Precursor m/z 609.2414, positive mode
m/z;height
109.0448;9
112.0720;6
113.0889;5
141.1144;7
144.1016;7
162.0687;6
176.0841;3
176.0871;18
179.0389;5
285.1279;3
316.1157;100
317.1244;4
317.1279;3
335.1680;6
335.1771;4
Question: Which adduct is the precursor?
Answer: [2M+Na]+
Question: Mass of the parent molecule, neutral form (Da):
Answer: 293.1263
Question: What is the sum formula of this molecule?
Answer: C15H19NO5
Question: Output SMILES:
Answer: COC1CCCC1NC(=O)c1ccc(OCC(=O)O)cc1
Question: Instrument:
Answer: Bruker timsTOF Pro 2
Question: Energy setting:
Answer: 60 eV
Question: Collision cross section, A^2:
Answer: 241.9
